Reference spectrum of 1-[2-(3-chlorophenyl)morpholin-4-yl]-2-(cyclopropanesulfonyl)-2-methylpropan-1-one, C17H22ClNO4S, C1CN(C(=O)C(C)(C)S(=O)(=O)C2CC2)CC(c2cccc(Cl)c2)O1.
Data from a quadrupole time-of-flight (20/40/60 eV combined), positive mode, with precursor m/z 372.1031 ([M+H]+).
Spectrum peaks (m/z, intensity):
**Intense** 89.006, 267.103, 372.104
**Moderate** 103.055, 113.084, 114.092, 138.024, 154.042, 166.043, 179.056, 180.058, 208.053, 218.085, 223.077, 234.069, 238.100, 249.092, 266.095, 354.095
Ion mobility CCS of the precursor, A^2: 184.6
